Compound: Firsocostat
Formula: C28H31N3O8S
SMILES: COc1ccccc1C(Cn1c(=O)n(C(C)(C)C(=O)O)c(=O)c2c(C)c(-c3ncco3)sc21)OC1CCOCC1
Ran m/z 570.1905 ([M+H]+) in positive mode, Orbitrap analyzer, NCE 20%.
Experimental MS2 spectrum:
85.0644	6
151.0750	13
339.0797	100
382.0857	26
450.1118	40
468.1221	29
